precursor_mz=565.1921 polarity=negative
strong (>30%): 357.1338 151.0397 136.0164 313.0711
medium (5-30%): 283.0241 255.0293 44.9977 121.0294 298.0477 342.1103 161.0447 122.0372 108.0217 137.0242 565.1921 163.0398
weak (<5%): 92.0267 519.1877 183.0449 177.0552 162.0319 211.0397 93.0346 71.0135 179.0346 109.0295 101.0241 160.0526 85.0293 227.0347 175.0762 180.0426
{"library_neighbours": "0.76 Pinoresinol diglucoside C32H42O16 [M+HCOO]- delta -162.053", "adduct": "[M+HCOO]-", "candidate_formulas": "C27H31ClF2N2O4 (-0.3 ppm), C20H30F6N4O3S (-0.7 ppm), C26H32O11 (-1.1 ppm), C36H25FN2O (-2.3 ppm), C26H34ClF4O2P (+3.4 ppm); 208 CHNOPSFCl formulas within 5 ppm", "formula": "C26H32O11", "fragments": "357.1338 C20H21O6-, 151.0397 C8H7O3-, 136.0164 C7H4O3-, 121.0294 C7H5O2-, 44.9977 CHO2-", "class": "Lignans, neolignans and related compounds / Lignan glycosides", "np_class": "Shikimates and Phenylpropanoids / Lignans / Furofuranoid lignans", "name": "Epipinoresinol-4'-O-|A-D-glucoside", "smiles": "COc1cc(C2OCC3C(c4ccc(OC5OC(CO)C(O)C(O)C5O)c(OC)c4)OCC23)ccc1O", "reported_from": "Cistanche tubulosa, Cistanche phelypaea, Balanophora japonica, among others", "instrument": "Orbitrap ID-X, MSn scans merged into one pseudo-MS2", "collision_energy": "merged NCE 15/20/30/40/60"}
